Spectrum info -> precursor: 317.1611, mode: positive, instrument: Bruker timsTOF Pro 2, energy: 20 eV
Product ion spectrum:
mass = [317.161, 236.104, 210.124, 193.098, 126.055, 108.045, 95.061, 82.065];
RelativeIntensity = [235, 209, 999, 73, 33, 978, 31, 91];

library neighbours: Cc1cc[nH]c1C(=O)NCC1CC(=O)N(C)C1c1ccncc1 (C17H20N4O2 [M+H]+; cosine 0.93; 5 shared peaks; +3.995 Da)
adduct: [M+H]+
formula: C16H20N4O3
fragments: 236.104 C11H14N3O3+; 210.124 C10H16N3O2+; 108.045 C6H6NO+
smiles: Cc1cc[nH]c1C(=O)NCC1CCOC1c1nc(C2CC2)no1
